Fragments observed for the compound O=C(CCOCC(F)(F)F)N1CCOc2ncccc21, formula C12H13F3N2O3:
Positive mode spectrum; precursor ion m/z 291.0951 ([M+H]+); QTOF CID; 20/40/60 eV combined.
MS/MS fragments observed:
# abundant (>30%)
291.097 [C12H14F3N2O3+] / 137.072
# less abundant (5-30%)
113.022 [C3H4F3O+] / 109.077 / 119.061
# low abundance (<5%)
82.066 [C5H8N+] / 92.050 / 78.035 / 80.050
